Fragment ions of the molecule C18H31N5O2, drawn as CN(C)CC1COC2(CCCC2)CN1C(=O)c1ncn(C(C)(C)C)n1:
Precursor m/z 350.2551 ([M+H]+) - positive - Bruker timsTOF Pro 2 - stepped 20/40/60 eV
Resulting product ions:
large (above 30% of base peak): 249.135 [C12H17N4O2+] 305.198 [C16H25N4O2+] 350.256 [C18H32N5O2+]
medium (5-30%): 95.036 [C3H3N4+] 96.020 [C3H2N3O+] 139.062 151.062 [C6H7N4O+]
small (below 5%): 81.071 [C6H9+] 109.051 113.047 121.052 [C5H5N4+]
